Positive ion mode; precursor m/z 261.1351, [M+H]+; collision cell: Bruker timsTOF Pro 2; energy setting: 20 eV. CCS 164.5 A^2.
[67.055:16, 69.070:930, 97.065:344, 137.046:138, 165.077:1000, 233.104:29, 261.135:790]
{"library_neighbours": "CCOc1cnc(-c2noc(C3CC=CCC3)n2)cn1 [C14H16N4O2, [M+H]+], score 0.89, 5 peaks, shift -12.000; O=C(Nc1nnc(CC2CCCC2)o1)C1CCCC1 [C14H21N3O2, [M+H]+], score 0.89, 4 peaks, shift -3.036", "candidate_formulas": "C8H19F3N4S (-1.6 ppm), C13H16N4O2 (+1.9 ppm), C11H21N2O3P (-4.4 ppm), C12H21ClN2O2 (-5.1 ppm), C12H20O6 (+7.1 ppm); 11 CHNOPSFCl formulas within 10 ppm", "formula": "C13H16N4O2", "name": "2-(5-cyclopentyl-1,2,4-oxadiazol-3-yl)-5-ethoxypyrazine", "smiles": "O(CC)c1cnc(-c2noc(C3CCCC3)n2)cn1"}
